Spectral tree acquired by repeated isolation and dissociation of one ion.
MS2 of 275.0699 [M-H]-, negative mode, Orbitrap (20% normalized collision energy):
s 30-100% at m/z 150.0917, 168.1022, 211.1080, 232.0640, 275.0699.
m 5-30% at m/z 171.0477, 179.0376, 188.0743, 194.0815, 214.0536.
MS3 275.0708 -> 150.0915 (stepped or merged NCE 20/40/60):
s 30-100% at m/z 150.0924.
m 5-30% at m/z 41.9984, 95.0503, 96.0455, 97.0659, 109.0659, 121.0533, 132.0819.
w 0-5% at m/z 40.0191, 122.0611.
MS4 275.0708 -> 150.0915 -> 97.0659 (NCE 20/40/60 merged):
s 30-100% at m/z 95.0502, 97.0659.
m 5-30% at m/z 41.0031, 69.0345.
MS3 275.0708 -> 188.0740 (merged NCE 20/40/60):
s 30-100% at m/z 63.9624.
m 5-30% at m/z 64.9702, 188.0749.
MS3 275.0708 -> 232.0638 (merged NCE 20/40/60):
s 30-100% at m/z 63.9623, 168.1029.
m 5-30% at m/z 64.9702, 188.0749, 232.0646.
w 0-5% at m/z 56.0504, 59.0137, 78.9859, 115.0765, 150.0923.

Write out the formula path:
C10H15N2O5S- -(CH3NO4S)-> C9H12NO- -(C3H3N)-> C6H9O-
C10H15N2O5S- -(C2HNO3)-> C8H14NO2S-
C10H15N2O5S- -(CHNO)-> C9H14NO4S-
Question: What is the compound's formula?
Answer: C10H16N2O5S
Question: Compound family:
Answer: Organoheterocyclic compounds > Biotin and derivatives
Question: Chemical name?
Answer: Biotin sulfone
Question: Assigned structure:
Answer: C12NC(=O)NC1CS(=O)(=O)C2CCCCC(=O)O
